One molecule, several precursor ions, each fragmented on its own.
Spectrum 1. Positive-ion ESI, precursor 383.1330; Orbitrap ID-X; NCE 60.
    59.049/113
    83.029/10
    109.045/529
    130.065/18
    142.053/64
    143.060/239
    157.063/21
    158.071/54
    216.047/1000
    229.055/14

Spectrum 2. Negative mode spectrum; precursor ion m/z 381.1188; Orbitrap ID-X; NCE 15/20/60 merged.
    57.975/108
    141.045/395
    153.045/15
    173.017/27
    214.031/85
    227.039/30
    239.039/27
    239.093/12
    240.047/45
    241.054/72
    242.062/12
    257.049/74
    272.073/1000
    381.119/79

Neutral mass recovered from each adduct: 382.1257 from 383.1330 as [M+H]+; 382.1261 from 381.1188 as [M-H]-.
- What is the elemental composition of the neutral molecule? C20H19FN4OS
- Interpreted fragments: from the [M+H]+ precursor, 109.045 C7H6F+, 59.049 C3H7O+
- SMILES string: COCCn1c(SCc2ccccc2F)nnc1-c1c[nH]c2ccccc12
